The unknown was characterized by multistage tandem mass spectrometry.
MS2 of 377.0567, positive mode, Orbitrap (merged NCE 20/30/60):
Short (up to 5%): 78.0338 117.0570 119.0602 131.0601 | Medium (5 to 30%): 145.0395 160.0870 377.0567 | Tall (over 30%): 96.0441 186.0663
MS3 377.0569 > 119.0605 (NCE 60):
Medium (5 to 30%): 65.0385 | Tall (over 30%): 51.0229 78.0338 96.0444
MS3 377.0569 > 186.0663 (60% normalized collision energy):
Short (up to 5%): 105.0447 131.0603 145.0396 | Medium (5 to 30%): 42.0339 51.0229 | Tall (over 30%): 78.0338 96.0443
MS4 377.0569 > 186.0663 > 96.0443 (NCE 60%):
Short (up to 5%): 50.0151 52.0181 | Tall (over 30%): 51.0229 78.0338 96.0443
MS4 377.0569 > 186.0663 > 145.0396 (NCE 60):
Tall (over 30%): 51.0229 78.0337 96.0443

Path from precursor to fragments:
C17H15Cl2N4O2+ -(C7H7Cl2NO)-> C10H8N3O+ -(C2H3N)-> C8H5N2O+
Precursor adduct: [M+H]+. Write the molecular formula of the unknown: C17H14Cl2N4O2. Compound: N-(3,5-dichloro-4-methoxyphenyl)-5-methyl-1-(pyridin-2-yl)-1H-pyrazole-4-carboxamide. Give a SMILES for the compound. c1(OC)c(Cl)cc(NC(=O)c2cnn(-c3ccccn3)c2C)cc1Cl.
